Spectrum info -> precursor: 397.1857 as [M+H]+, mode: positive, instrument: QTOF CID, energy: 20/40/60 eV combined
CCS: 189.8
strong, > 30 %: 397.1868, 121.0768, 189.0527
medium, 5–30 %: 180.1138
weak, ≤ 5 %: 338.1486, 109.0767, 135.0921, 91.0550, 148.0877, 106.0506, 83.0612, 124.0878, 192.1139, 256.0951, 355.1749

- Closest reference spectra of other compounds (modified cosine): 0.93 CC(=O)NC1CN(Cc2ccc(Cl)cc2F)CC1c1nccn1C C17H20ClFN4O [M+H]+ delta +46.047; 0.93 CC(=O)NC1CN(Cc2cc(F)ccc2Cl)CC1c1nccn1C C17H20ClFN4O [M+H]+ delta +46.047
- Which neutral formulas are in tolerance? C18H28ClF3N2O2 (-1.8 ppm), C19H23F3N4O2 (+2.8 ppm), C17H29FO9 (-2.9 ppm), C10H27ClF2N8O4 (-7.0 ppm), C17H22F6N4 (+9.0 ppm); 104 CHNOPSFCl formulas within 10 ppm
- Formula: C19H23F3N4O2
- Precursor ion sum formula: C19H24F3N4O2+
- MS2 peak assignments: 338.1486 C17H19F3N3O+; 189.0527 C9H8F3O+; 135.0921 C8H11N2+; 106.0506 C6H6N2+; 83.0612 C4H7N2+
- Substructures: amide; tertiary amine; benzene ring; pyrrolidine; imidazole; trifluoromethyl
- Known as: N-[(3S,4R)-4-(1-methyl-1H-imidazol-2-yl)-1-{[3-(2,2,2-trifluoroethoxy)phenyl]methyl}pyrrolidin-3-yl]acetamide
- Annotated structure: FC(F)(F)COc1cccc(CN2CC(NC(C)=O)C(c3nccn3C)C2)c1
